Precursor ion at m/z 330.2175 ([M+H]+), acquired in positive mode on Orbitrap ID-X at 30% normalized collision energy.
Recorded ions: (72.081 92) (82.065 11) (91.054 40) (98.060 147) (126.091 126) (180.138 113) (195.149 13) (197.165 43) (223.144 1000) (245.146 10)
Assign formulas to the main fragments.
223.144 C12H19N2O2+, 126.091 C7H12NO+, 98.060 C5H8NO+
Peak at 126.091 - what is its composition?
C7H12NO+
Which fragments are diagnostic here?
91.054 = benzyl/tropylium
What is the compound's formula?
C19H27N3O2
DBE:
8
Groups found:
amide, urea, benzene ring, piperidine, pyrrolidine
Structure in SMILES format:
O=C(CC1CCN(C(=O)NCc2ccccc2)CC1)N1CCCC1
